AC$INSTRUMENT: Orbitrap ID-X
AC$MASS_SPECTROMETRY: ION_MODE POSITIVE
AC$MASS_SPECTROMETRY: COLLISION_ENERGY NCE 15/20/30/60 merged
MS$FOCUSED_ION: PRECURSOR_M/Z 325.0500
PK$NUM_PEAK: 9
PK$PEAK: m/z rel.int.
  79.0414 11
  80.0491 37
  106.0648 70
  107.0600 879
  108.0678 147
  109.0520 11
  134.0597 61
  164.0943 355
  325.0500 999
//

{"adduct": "[M+H]+", "formula": "C15H14Cl2N2O2", "groups": "amide; benzene ring; pyridine; aryl chloride", "smiles": "CC(Oc1ccc(Cl)cc1Cl)C(=O)NCc1ccncc1"}
